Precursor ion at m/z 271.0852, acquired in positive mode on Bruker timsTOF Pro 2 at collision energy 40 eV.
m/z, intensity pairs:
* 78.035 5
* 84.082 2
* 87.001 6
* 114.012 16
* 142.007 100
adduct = [M+H]+
formula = C12H15ClN2O3
precursor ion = C12H16ClN2O3+
fragments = 142.007 C6H5ClNO+; 114.012 C5H5ClN+; 78.035 C5H4N+
smiles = Cn1cc(Cl)cc1C(=O)N1CCCC(C(=O)O)C1
name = 1-(4-chloro-1-methyl-1H-pyrrole-2-carbonyl)piperidine-3-carboxylic acid
